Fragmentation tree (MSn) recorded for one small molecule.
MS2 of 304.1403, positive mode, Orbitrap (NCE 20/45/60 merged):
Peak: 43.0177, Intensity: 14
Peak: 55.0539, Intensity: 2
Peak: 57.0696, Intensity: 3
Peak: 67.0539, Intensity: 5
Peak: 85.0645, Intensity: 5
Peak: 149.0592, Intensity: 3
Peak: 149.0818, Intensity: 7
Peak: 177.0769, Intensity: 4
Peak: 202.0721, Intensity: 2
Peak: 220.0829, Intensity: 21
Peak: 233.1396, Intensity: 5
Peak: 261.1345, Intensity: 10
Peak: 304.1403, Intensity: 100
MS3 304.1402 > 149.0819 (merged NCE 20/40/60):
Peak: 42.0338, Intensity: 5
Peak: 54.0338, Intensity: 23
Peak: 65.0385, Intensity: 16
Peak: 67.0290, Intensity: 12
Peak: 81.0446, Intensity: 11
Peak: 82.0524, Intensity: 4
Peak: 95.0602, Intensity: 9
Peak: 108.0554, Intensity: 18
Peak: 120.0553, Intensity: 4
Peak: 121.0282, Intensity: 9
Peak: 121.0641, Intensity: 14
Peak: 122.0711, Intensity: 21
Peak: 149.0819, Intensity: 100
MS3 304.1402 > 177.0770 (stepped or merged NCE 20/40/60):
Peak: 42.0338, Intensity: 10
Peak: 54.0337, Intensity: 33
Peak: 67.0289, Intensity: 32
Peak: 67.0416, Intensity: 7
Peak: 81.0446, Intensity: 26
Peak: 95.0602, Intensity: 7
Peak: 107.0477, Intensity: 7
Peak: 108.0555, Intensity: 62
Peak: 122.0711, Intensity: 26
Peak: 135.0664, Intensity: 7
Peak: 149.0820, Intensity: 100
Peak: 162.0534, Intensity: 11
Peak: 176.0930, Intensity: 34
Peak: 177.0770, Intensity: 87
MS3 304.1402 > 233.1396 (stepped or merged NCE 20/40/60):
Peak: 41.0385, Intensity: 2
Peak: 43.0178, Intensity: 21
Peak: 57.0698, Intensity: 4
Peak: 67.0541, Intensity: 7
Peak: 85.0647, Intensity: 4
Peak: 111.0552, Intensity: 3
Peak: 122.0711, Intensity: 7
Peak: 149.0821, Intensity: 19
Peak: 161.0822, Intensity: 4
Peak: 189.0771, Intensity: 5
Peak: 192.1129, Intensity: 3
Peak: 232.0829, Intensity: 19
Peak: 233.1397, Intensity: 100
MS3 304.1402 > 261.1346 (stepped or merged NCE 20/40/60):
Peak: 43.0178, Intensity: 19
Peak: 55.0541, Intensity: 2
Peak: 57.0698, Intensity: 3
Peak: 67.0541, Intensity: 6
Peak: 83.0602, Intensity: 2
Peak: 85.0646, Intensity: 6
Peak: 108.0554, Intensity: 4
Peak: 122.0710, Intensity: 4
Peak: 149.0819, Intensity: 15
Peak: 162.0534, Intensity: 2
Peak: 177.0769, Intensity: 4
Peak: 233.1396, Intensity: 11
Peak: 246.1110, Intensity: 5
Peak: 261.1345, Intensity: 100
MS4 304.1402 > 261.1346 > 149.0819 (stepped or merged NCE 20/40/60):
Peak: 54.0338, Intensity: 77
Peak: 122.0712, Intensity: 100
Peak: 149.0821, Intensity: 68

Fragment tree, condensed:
C14H18N5O3+ -(CHNO)-> C13H17N4O2+
1. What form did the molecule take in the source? [M+H]+
2. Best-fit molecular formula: C14H17N5O3
3. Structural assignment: Cc1cn2c3c(=O)[nH]c(=O)n(C)c3nc2n1CC1CCCO1
